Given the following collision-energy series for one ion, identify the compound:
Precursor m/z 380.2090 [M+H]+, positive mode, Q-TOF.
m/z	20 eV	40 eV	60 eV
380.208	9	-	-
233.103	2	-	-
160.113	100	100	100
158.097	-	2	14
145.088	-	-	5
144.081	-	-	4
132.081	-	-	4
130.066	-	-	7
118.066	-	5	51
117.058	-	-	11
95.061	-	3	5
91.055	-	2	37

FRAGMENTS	160.113 C11H14N+, 158.097 C11H12N+, 118.066 C8H8N+, 117.058 C8H7N+, 91.055 C7H7+
FORMULA	C21H25N5O2
SMILES	Cc1cnn(Cc2cc(C(=O)N(C)Cc3ccccc3N3CCCC3)no2)c1
